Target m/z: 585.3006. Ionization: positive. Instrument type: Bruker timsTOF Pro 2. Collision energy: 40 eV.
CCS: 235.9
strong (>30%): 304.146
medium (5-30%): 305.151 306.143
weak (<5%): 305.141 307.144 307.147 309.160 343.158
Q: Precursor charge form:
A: [2M+Na]+
Q: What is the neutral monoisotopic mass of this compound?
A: 281.1562
Q: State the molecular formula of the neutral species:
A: C14H23N3OS
Q: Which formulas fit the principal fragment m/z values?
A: 304.146 C14H23N3NaOS+
